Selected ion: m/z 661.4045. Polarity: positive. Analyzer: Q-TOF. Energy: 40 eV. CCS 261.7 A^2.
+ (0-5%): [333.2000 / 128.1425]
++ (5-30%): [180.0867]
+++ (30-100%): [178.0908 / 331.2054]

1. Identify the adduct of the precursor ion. [2M+H]+
2. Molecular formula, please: C16H30N2O3S
3. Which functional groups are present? sulfone, urea
4. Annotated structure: O=S(C)(=O)C1CCC(NC(=O)NC2CCCCC2CC)CC1
